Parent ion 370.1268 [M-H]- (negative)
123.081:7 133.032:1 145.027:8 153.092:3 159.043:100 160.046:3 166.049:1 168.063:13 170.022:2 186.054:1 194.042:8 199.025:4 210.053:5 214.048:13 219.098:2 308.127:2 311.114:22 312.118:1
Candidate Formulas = C18H20F3NO4 (-1.0 ppm), C12H21F3N5O3P (+1.8 ppm), C14H22FN7S2 (-5.8 ppm); 87 CHNOPSFCl formulas within 10 ppm
Formula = C18H20F3NO4
Fragments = 311.114 C16H16F3NO2-; 214.048 C10H7F3NO-; 194.042 C10H6F2NO-; 168.063 C9H8F2N-; 159.043 C8H6F3-
Groups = carboxylic acid, amide, benzene ring, trifluoromethyl
Smiles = O=C(O)CN(Cc1ccc(C(F)(F)F)cc1)C(=O)C1CC12CCOCC2
Name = 2-(1-{6-oxaspiro[2.5]octan-1-yl}-N-{[4-(trifluoromethyl)phenyl]methyl}formamido)acetic acid
Instrument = Bruker timsTOF Pro 2
Collision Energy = 40 eV
Ccs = 185.7
